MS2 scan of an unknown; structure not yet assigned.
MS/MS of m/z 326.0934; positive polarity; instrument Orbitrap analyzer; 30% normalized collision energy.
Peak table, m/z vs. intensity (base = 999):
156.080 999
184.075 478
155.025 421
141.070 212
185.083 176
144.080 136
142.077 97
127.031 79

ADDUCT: [M+H]+
NEUTRAL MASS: 325.0870
PRECURSOR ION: C19H17ClNO2+
FRAGMENTS: 185.083 C12H11NO+, 184.075 C12H10NO+, 156.080 C11H10N+, 155.025 C8H8ClO+, 144.080 C10H10N+
FORMULA: C19H16ClNO2
RDBE: 12
GROUPS: amide; benzene ring; aryl chloride
SMILES: Cc1cc(OCC(=O)Nc2cccc3ccccc23)ccc1Cl
NAME: 2-(4-chloro-3-methylphenoxy)-N-(1-naphthyl)acetamide
